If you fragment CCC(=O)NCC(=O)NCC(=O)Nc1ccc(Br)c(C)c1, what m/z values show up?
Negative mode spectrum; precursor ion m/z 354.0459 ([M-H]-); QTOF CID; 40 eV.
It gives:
  [78.9183, 25] <Br->
  [113.0347, 2] <C4H5N2O2->
  [183.9772, 33] <C7H7BrN->
  [240.9986, 100] <C9H10BrN2O->
